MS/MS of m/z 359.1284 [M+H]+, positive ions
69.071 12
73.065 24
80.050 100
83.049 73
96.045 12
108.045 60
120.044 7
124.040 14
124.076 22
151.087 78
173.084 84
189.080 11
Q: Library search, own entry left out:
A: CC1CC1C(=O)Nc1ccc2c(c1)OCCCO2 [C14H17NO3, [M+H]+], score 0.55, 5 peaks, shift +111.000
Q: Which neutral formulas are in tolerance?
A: C20H19FO5 (-1.5 ppm), C15H22N2O6S (+3.5 ppm), C12H19F4N4O2P (+8.2 ppm), C21H17F3O2 (+8.5 ppm), C15H19FN2O7 (+9.8 ppm); 96 CHNOPSFCl formulas within 10 ppm
Q: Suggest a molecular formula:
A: C15H22N2O6S
Q: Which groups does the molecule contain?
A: carboxylic acid; amide; phenol; sulfonamide; benzene ring
Q: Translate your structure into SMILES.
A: CN(C)S(=O)(=O)c1ccc(O)c(NC(=O)CC(C)(C)CC(=O)O)c1
Q: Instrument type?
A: Bruker timsTOF Pro 2
Q: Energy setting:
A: 60 eV
Q: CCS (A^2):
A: 187.9
